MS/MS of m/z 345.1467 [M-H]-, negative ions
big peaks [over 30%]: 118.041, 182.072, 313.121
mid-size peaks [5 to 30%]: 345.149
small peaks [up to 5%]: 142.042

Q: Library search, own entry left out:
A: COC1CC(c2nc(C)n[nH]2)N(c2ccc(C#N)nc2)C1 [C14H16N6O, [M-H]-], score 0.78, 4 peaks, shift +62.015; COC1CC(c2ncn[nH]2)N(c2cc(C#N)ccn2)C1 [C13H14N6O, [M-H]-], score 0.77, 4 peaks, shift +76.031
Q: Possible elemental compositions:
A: C19H18N6O (-0.7 ppm), C17H23N4O2P (-5.4 ppm), C13H22F4N2O4 (+7.0 ppm), C18H25ClF2O2 (+8.3 ppm), C23H22O3 (-8.4 ppm); 63 CHNOPSFCl formulas within 10 ppm
Q: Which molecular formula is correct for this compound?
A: C19H18N6O
Q: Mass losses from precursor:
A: CH4O (methanol) to 313.121
Q: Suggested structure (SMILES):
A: COC1CC(c2nc(-c3cccnc3)c[nH]2)N(c2ncccc2C#N)C1
Q: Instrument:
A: Bruker timsTOF Pro 2
Q: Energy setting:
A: stepped 20/40/60 eV
Q: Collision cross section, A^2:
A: 196.8
